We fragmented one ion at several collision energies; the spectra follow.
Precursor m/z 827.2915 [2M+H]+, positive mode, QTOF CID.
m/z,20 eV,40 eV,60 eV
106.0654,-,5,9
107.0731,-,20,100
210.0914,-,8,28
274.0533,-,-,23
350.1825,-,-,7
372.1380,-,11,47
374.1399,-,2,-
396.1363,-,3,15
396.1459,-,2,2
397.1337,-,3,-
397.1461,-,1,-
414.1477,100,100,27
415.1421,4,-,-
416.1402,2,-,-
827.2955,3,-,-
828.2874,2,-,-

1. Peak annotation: 372.1380 C19H22N3O3S+, 274.0533 C14H12NO3S+, 210.0914 C14H12NO+, 107.0731 C7H9N+
2. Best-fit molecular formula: C21H23N3O4S
3. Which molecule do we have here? N-(4-methylphenyl)-4-{4-oxo-3,9-diazabicyclo[4.2.1]nonane-9-carbonyl}benzene-1-sulfonamide
4. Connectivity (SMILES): Cc1ccc(NS(=O)(=O)c2ccc(C(=O)N3C4CCC3CC(=O)NC4)cc2)cc1
